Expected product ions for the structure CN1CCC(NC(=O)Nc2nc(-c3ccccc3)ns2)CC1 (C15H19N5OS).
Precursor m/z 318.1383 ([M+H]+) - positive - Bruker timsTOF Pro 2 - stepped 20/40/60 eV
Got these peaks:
80.050 <2> "C5H6N+"
96.080 <2> "C6H10N+"
98.096 <16> "C6H12N+"
104.051 <4>
136.022 <11>
136.038 <2>
141.103 <100> "C7H13N2O+"
178.044 <15> "C8H8N3S+"
192.021 <5>
204.025 <4> "C9H6N3OS+"
318.140 <3> "C15H20N5OS+"
Collision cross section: 177.7
